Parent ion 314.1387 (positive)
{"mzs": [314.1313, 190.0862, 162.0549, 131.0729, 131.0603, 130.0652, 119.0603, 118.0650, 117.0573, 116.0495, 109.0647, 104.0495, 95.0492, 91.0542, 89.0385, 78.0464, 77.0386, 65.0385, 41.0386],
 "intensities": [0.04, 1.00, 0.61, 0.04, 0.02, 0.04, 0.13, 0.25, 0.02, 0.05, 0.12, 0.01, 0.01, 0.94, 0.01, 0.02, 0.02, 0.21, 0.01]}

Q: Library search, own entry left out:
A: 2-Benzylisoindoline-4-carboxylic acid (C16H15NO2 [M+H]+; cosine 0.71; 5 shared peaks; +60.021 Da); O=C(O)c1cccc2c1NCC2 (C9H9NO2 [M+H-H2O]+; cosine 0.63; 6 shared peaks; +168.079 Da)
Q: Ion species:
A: [M+H]+
Q: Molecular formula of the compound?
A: C18H19NO4
Q: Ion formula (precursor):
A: C18H20NO4+
Q: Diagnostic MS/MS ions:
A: 77.0386 = phenyl
Q: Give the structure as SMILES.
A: COc1ccccc1OCCCn1c(=O)oc2ccc(C)cc21
Q: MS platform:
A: Orbitrap ID-X, MSn scans merged into one pseudo-MS2
Q: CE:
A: NCE 15/20/40/60 merged
